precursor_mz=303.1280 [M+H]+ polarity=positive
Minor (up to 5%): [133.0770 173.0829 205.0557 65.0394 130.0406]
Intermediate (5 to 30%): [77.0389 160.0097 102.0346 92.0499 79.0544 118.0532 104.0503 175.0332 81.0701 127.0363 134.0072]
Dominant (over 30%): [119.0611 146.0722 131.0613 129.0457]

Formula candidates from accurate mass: C9H17F3N4O4 (+1.8 ppm), C15H18N4OS (+2.0 ppm), C12H22N4OS2 (-9.2 ppm); 40 CHNOPSFCl formulas within 10 ppm. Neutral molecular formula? C15H18N4OS. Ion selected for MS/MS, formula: C15H19N4OS+. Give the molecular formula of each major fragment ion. 205.0557 C9H9N4S+; 173.0829 C9H9N4+; 81.0701 C6H9+; 79.0544 C6H7+; 77.0389 C6H5+. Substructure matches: thioether; benzene ring; imidazole. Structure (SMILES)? Cn1c2ccccc2n2c(SCC3CCCCO3)nnc12. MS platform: Bruker timsTOF Pro 2. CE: 60 eV. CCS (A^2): 167.4.
